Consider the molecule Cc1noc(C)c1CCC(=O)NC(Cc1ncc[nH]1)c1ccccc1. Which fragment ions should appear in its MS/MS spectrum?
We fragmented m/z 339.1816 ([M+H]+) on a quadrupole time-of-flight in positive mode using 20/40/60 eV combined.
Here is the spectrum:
<peak_mz>83.0611 103.0547 106.0656 110.0605 115.0548 130.0656 156.0686 169.0766 171.0924 188.1188 339.1821</peak_mz>
<ab>0.100 0.043 0.072 0.024 0.032 0.063 0.073 0.086 1.000 0.028 0.539</ab>
<ion>"C4H7N2+" "C8H7+" "C7H8N+" "C6H8NO+" "" "C9H8N+" "" "C11H9N2+" "C11H11N2+" "C11H14N3+" "C19H23N4O2+"</ion>
CCS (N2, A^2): 176.0
